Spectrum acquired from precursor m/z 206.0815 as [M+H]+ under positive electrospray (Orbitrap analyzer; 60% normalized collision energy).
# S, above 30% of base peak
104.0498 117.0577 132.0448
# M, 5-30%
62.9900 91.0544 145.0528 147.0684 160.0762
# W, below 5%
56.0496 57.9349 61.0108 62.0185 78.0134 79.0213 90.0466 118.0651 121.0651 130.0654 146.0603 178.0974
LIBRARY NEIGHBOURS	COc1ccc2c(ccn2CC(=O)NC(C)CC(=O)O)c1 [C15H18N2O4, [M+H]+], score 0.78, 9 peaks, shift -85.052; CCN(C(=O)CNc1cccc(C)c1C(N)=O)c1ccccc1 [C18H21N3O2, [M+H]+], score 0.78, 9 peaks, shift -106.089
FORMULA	C11H11NO3
PRECURSOR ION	C11H12NO3+
FRAGMENTS	147.0684 C9H9NO+; 145.0528 C9H7NO+; 132.0448 C8H6NO+; 117.0577 C8H7N+; 104.0498 C7H6N+
RDBE	7
SMILES	COc1ccc2c(ccn2CC(=O)O)c1
NAME	(5-methoxy-1H-indol-1-yl)acetic acid
